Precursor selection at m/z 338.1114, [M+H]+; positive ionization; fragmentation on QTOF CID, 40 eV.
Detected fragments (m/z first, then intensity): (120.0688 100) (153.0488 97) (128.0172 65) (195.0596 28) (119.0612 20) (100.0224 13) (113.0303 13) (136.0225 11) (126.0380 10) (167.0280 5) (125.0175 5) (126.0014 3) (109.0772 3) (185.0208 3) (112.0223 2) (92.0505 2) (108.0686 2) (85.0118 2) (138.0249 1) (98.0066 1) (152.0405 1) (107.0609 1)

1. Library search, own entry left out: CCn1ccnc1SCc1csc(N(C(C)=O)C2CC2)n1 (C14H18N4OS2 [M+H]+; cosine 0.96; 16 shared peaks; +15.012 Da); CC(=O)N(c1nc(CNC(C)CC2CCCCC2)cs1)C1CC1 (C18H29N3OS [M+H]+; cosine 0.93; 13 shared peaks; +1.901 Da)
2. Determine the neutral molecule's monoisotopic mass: 337.1031
3. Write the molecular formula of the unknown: C14H19N5OS2
4. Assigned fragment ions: 195.0596 C9H11N2OS+; 167.0280 C7H7N2OS+; 153.0488 C7H9N2S+; 136.0225 C7H6NS+; 125.0175 C5H5N2S+; 100.0224 C4H6NS+
5. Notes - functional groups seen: amide; thioether; thiazole
6. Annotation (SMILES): CC(=O)N(c1nc(CSc2nncn2C(C)C)cs1)C1CC1
